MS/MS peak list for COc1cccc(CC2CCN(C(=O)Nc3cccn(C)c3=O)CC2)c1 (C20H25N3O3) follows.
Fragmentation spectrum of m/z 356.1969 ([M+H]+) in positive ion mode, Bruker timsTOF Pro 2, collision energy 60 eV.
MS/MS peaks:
# MZ, Height, ion
151.051, 100, C7H7N2O2+
95.061, 50, C5H7N2+
121.065, 42, C8H9O+
123.056, 41, C6H7N2O+
91.055, 16, C7H7+
147.081, 12, C10H11O+
206.154, 7, C13H20NO+
161.096, 5, C11H13O+
146.073, 3, C8H8N3+
77.040, 3, C6H5+
78.035, 3, C5H4N+
160.089, 3, C9H10N3+
